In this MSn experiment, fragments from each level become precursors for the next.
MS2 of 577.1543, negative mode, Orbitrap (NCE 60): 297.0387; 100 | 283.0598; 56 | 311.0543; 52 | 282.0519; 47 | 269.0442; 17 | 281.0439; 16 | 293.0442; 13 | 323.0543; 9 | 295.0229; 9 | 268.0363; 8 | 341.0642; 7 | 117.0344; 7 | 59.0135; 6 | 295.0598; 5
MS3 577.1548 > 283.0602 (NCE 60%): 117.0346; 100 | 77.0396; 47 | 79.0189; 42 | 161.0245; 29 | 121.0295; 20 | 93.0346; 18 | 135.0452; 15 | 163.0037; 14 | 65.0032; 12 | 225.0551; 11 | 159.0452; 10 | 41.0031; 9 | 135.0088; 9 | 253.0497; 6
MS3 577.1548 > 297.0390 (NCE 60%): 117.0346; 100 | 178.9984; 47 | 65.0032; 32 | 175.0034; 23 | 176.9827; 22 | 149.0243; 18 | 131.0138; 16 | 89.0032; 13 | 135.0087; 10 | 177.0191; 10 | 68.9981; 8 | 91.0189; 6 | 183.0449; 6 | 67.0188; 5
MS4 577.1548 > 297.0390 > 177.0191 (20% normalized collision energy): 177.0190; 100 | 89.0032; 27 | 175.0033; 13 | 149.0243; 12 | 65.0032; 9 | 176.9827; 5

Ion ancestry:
C27H29O14- -(C11H18O9)-> C16H11O5-
C27H29O14- -(C11H20O8)-> C16H9O6-
{"adduct": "[M-H]-", "formula": "C27H30O14", "class": "Flavonoids / Flavonoid glycosides", "smiles": "c1cc(O)ccc1-c1cc(=O)c2c(O)cc(OC3OC(C)C(O)C(O)C3O)c(C3OC(CO)C(O)C(O)C3O)c2o1"}
